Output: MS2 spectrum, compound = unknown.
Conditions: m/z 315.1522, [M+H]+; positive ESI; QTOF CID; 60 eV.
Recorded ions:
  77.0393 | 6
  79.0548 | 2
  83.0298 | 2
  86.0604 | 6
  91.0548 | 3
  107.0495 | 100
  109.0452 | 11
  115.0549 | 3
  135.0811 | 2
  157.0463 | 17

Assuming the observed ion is [M+H]+, M is 315.1522 - 1.0073 = 314.1449 Da.
Formula: C15H20F2N2O3, +2.3 ppm, RDBE 6 (one of 38 candidates at 10 ppm).
Can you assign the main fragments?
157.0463 C8H7F2O+, loss of C7H14N2O2
109.0452 C7H6F+, loss of C8H15FN2O3
107.0495 C7H7O+, loss of C8H14F2N2O2
86.0604 C4H8NO+, loss of C11H13F2NO2
Rough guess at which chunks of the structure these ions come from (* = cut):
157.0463 *C(*)c1ccc(OC(F)F)cc1
86.0604 *N1CCCCO1
Best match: N-{1-[4-(difluoromethoxy)phenyl]propyl}-1,2-oxazinane-2-carboxamide (C15H20F2N2O3), SMILES CCC(NC(=O)N1CCCCO1)c1ccc(OC(F)F)cc1
